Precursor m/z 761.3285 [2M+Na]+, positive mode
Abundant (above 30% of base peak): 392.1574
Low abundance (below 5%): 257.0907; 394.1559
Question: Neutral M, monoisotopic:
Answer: 369.1689
Question: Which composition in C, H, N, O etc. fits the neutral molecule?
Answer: C20H23N3O4
Question: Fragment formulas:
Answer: 392.1574 C20H23N3NaO4+
Question: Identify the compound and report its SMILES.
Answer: CCN(CC(=O)Nc1ccccc1)CC(=O)Nc1ccc2c(c1)OCCO2
Question: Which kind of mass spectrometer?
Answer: Bruker timsTOF Pro 2
Question: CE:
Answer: 60 eV
Question: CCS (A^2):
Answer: 275.7
